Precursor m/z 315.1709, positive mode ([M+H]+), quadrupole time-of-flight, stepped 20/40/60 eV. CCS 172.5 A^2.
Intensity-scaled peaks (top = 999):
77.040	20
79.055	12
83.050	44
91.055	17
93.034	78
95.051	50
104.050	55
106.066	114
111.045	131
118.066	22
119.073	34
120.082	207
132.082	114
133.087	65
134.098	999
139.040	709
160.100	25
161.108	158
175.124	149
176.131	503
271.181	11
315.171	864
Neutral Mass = 314.1630
Precursor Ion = C18H23N2O3+
Fragments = 176.131 C11H16N2+; 175.124 C11H15N2+; 161.108 C10H13N2+; 139.040 C7H7O3+; 134.098 C9H12N+; 132.082 C9H10N+; 120.082 C8H10N+; 111.045 C6H7O2+
Formula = C18H22N2O3
Rdbe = 9
Groups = carboxylic acid; tertiary amine; aniline nitrogen; benzene ring; piperazine; furan
Name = 3-methyl-5-[(3-methyl-4-phenylpiperazin-1-yl)methyl]furan-2-carboxylic acid
Smiles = Cc1cc(CN2CCN(c3ccccc3)C(C)C2)oc1C(=O)O
